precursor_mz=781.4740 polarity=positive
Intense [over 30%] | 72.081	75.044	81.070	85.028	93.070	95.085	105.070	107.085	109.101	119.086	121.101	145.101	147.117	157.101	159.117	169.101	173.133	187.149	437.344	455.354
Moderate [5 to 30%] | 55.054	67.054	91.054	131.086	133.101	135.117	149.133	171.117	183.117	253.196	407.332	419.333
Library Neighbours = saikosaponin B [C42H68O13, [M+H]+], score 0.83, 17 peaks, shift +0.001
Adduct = [M+H]+
Formula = C42H68O13
Precursor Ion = C42H69O13+
Fragments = 455.354 C30H47O3+, 437.344 C30H45O2+, 169.101 C13H13+, 145.101 C11H13+, 109.101 C8H13+, 107.085 C8H11+, 95.085 C7H11+, 81.070 C6H9+
Class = Prenol lipids / Terpene glycosides
Np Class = Terpenoids > Triterpenoids > Oleanane triterpenoids
Smiles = CC1OC(OC2CCC3(C)C(CCC4(C)C3C=CC35OCC6(CCC(C)(C)CC63)C(O)CC45C)C2(C)CO)C(O)C(OC2OC(CO)C(O)C(O)C2O)C1O
Reported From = Bupleurum falcatum, Bupleurum chinense and others
Instrument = Orbitrap ID-X
Collision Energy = stepped or merged NCE 15/20/60
